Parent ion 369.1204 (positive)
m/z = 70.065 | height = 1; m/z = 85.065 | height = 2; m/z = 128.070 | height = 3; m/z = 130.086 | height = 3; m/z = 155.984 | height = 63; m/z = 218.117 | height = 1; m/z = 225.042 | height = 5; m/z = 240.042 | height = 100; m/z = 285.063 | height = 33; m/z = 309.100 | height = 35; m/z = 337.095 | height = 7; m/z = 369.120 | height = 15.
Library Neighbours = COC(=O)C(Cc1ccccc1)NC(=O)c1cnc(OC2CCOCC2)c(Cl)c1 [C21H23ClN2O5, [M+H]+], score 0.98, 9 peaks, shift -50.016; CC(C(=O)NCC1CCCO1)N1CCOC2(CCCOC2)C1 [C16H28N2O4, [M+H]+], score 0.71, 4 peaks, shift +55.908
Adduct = [M+H]+
Neutral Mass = 368.1139
Formula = C17H21ClN2O5
Fragments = 309.100 C15H18ClN2O3+, 240.042 C11H11ClNO3+, 155.984 C6H3ClNO2+
Groups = ester, amide, methoxy, pyridine, pyrrolidine, aryl chloride
Smiles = C1CC(Oc2ncc(C(=O)N3CCCC3C(=O)OC)cc2Cl)CCO1
Instrument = Orbitrap ID-X
Collision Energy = NCE 20%
